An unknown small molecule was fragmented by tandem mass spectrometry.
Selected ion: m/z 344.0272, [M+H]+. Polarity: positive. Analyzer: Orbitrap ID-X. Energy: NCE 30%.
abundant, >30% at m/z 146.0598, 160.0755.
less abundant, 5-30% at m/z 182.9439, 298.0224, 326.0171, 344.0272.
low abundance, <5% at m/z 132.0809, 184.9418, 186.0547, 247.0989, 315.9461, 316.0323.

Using [M+H]+, the arithmetic 344.0272 - 1.0073 gives 343.0199 Da for M.
The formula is C17H14BrNO2 (-2.5 ppm, RDBE 11).
Formulas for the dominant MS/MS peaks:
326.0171 C17H13BrNO+, loss of water (H2O)
298.0224 C16H13BrN+, loss of CH2O2
247.0989 C17H13NO+, loss of BrH2O
182.9439 C7H4BrO+, loss of C10H11NO
160.0755 C10H10NO+, loss of C7H5BrO
146.0598 C9H8NO+, loss of C8H7BrO
Rough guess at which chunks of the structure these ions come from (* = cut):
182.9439 *C(=O)c1ccc(Br)cc1
160.0755 *CC1C(=O)N(C)c2ccccc21
146.0598 *C1C(=O)N(C)c2ccccc21
We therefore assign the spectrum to CN1C(=O)C(CC(=O)c2ccc(Br)cc2)c2ccccc21, a compound of formula C17H14BrNO2.
